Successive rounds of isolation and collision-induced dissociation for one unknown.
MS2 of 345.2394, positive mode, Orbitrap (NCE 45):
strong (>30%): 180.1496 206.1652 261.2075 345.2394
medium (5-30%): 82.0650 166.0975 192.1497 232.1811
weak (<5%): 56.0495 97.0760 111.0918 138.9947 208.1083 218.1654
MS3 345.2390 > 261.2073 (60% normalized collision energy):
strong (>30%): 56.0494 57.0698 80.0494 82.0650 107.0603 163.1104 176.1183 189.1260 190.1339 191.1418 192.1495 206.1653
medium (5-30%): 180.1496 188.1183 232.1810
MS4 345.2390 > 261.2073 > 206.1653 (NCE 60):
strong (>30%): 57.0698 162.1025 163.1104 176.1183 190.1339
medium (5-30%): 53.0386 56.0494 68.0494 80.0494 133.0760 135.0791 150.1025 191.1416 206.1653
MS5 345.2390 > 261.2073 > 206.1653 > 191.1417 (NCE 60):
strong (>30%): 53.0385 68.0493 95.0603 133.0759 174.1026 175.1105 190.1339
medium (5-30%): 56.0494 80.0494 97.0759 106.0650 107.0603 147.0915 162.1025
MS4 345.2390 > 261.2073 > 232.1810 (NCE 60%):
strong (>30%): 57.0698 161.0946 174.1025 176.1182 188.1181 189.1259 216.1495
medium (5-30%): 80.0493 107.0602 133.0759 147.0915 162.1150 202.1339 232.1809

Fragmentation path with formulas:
C18H29N6O+ -(C3H4N2O)-> C15H25N4+ -(C3H5N)-> C12H20N3+ -(CH3)-> C11H17N3+
C18H29N6O+ -(C3H4N2O)-> C15H25N4+ -(CH3N)-> C14H22N3+
Question: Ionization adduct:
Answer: [M+H]+
Question: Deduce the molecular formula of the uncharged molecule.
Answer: C18H28N6O
Question: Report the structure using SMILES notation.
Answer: c1(C)nnc(CN2CCN(c3cc(CC)nc(C(C)(C)C)n3)CC2)o1
